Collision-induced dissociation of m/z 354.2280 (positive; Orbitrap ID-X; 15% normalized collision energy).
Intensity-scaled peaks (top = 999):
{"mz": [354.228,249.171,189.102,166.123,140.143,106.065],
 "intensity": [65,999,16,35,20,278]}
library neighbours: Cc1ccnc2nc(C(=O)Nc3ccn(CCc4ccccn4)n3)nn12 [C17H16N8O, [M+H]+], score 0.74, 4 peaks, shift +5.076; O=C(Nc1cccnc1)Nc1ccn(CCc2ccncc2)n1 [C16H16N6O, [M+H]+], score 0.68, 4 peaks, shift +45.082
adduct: [M+H]+
formula: C20H27N5O
smiles: O=C(Nc1ccn(CCc2ccncc2)n1)N1CCC(C)C2(CCC2)C1
